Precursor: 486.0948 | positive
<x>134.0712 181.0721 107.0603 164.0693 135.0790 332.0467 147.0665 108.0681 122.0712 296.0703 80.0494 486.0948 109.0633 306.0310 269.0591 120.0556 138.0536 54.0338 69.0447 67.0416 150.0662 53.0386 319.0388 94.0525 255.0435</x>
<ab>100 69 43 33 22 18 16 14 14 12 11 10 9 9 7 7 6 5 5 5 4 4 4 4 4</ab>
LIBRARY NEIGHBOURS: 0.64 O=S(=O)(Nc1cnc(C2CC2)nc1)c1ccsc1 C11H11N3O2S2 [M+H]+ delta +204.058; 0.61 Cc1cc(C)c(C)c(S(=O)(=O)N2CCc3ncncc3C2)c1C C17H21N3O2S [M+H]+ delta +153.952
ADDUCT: [M+H]+
CANDIDATE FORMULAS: C14H18ClF2N7O8 (+0.4 ppm), C20H17Cl2N9O2 (-1.4 ppm), C22H20Cl2F3N3O2 (-1.9 ppm), C13H22Cl2F4N7O2P (-2.2 ppm), C17H25ClNO11P (+4.4 ppm); 207 CHNOPSFCl formulas within 5 ppm
FORMULA: C20H17Cl2N9O2
FRAGMENTS: 332.0467 C15H12Cl2N5+; 181.0721 C7H9N4O2+; 135.0790 C7H9N3+; 134.0712 C7H8N3+; 107.0603 C6H7N2+
RDBE: 16
SMILES: c1(-c2ccc(Cl)cc2Cl)nc(NCCNc2ccc([N+](=O)[O-])c(N)n2)ncc1-n1ccnc1
INSTRUMENT: Orbitrap ID-X, MSn scans merged into one pseudo-MS2
COLLISION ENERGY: merged NCE 20/40/45/60
